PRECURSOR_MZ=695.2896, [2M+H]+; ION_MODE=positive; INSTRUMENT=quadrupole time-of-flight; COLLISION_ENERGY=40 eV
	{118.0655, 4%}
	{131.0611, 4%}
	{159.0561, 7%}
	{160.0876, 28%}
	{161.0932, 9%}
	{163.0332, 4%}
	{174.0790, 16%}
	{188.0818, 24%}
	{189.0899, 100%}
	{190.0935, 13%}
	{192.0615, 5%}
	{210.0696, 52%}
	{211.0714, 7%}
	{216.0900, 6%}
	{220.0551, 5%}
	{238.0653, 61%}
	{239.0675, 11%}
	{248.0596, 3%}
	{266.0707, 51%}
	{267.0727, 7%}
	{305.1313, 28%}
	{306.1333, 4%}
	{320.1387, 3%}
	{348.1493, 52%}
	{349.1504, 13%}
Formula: C16H21N5O2S
Fragments: 266.0707 C10H12N5O2S+, 174.0790 C8H8N5+, 118.0655 C8H8N+
Smiles: O=C(Cn1cnnn1)Nc1cccc(CS(=O)C2CCCCC2)c1
